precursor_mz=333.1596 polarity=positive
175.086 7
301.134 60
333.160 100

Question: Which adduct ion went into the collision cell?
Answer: [M+H]+
Question: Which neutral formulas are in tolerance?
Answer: C21H20N2O2 (-0.5 ppm), C12H22FN6O2P (-0.8 ppm), C18H24ClF3 (+1.4 ppm), C18H21FN2O3 (-3.9 ppm), C8H25ClN8O2S (+4.1 ppm); 25 CHNOPSFCl formulas within 5 ppm
Question: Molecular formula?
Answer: C21H20N2O2
Question: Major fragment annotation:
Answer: 301.134 C20H17N2O+, 175.086 C10H11N2O+
Question: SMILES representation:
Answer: COCc1nc2ccccc2n1CCOc1cccc2ccccc12
Question: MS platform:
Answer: Orbitrap ID-X
Question: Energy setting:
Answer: NCE 20
